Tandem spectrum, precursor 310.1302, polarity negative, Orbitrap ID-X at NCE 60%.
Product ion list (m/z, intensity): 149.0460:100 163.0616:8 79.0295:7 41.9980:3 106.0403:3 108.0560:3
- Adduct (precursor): [M-H]-
- Chemical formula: C16H17N5O2
- Structure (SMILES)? c1(C)cc(NC(=O)Cn2cnc3c(cnn3C)c2=O)ccc1C
